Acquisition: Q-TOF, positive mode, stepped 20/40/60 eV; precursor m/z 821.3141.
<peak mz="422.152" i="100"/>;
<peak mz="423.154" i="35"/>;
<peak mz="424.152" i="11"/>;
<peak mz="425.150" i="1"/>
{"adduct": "[2M+Na]+", "formula": "C21H25N3O3S"}
